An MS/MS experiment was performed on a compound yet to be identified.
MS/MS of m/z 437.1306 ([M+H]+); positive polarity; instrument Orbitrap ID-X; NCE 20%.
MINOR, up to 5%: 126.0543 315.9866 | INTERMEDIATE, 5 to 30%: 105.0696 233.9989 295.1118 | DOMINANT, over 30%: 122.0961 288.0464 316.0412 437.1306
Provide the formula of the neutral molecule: C21H25ClN2O4S. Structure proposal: COc1ccc(Cl)cc1S(=O)(=O)N1CCC(C(=O)NCCc2ccccc2)CC1.
